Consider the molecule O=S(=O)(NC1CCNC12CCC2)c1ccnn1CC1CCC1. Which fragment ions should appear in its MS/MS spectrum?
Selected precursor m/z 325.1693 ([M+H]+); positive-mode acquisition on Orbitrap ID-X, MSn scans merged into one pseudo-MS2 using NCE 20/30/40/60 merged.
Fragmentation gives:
# large, >30%
110.0962	325.1692
# medium, 5-30%
67.0415	69.0696	81.0696	82.0649
# small, <5%
55.0541	67.0540	68.0492	69.0571	79.0540	80.0493	91.0540	93.0697	96.0806
